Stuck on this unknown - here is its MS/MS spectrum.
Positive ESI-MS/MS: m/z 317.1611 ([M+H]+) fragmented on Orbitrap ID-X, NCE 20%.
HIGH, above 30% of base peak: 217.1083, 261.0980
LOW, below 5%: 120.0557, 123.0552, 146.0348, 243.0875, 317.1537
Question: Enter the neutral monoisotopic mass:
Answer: 316.1535
Question: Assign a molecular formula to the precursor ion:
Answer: C16H21N4O3+
Question: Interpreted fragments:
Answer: 261.0980 C12H13N4O3+; 217.1083 C11H13N4O+; 146.0348 C7H4N3O+
Question: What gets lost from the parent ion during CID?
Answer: C4H8 (butene) to 261.0980, C5H8O2 (a Boc group, as isobutene + CO2) to 217.1083
Question: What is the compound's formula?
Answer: C16H20N4O3
Question: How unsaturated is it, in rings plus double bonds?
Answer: 9
Question: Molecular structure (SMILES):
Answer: CC(C)(C)OC(=O)N1CCC(c2nc(-c3ccccn3)no2)C1
Question: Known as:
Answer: tert-butyl 3-[3-(pyridin-2-yl)-1,2,4-oxadiazol-5-yl]pyrrolidine-1-carboxylate
